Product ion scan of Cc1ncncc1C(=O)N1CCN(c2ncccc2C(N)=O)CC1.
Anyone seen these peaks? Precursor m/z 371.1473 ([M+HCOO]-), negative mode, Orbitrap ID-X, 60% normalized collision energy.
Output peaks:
44.998, 1.000
41.998, 0.135 CNO-
93.045, 0.045 C5H5N2-
119.061, 0.024 C7H7N2-
